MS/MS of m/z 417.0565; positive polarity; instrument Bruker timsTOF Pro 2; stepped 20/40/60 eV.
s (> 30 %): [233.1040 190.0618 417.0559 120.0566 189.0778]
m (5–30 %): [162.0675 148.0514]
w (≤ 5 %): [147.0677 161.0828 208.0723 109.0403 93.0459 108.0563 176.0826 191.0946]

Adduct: [M+H]+
Precursor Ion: C18H18BrN4O3+
Fragments: 233.1040 C11H13N4O2+; 190.0618 C9H8N3O2+; 189.0778 C9H9N4O+; 162.0675 C8H8N3O+; 120.0566 C6H6N3+
Formula: C18H17BrN4O3
Smiles: Cc1oc(-c2cnn(C)c2)nc1C(=O)N1CCOc2ccc(Br)cc2C1
